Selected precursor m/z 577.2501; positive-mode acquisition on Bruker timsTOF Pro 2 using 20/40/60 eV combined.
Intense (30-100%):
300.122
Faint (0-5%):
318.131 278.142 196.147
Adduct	[2M+Na]+
Neutral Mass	277.1314
Formula	C15H19NO4
